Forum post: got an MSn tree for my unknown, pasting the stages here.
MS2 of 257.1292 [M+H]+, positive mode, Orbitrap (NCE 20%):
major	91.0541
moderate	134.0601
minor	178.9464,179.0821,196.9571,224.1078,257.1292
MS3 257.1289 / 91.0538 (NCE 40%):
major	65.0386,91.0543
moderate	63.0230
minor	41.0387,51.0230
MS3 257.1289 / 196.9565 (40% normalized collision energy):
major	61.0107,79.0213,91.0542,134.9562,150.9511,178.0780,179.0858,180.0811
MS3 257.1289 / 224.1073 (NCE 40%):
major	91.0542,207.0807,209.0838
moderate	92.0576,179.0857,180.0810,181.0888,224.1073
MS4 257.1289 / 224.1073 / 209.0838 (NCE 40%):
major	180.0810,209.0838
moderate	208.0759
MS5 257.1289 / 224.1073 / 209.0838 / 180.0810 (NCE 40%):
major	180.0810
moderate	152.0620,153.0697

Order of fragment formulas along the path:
C15H17N2O2+, minus C8H10N2O2 gives C7H7+
C15H17N2O2+, minus H3NO gives C15H14NO+, minus CH3 gives C14H11NO+, minus CHO gives C13H10N+
formula	C15H16N2O2
class	Phenylmethylamines
name	TH34
smiles	Cc1ccc(C(=O)NO)cc1NCc1ccccc1
